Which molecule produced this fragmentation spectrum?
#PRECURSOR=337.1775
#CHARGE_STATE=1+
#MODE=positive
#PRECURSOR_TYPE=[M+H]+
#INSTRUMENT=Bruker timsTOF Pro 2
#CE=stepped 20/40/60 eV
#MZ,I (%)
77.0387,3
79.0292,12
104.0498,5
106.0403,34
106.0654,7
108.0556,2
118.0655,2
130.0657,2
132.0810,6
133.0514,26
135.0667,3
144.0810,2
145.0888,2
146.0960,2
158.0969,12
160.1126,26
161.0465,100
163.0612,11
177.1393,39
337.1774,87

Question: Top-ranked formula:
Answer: C18H20N6O
Question: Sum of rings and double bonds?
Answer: 12
Question: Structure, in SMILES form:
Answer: O=C(Cc1nc2ncccn2n1)NCC1CCN(c2ccccc2)C1
Question: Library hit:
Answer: N-[(1-phenylpyrrolidin-3-yl)methyl]-2-{[1,2,4]triazolo[1,5-a]pyrimidin-2-yl}acetamide
